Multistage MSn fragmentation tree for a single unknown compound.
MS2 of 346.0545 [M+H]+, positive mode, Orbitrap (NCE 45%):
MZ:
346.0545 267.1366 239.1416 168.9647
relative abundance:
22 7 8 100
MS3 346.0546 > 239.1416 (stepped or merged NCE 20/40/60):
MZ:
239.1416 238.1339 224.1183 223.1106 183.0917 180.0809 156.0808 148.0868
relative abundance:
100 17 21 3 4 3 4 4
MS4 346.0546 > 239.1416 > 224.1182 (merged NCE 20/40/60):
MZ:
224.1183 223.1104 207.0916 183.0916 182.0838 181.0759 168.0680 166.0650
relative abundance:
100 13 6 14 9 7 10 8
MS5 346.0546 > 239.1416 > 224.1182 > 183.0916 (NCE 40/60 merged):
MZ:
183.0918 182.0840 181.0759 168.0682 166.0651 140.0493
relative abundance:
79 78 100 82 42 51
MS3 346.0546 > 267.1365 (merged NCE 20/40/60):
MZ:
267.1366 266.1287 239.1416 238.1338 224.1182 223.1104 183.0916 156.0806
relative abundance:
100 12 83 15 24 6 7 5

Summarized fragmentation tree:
C16H17BrN3O+ -(CBrO)-> C15H17N3+ -(CH3)-> C14H14N3+ -(C2H3N)-> C12H11N2+
C16H17BrN3O+ -(Br)-> C16H17N3O+
{"formula": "C16H16BrN3O", "smiles": "C1(=O)CCc2c(C)nc(C)nc2N1Cc1ccc(Br)cc1"}
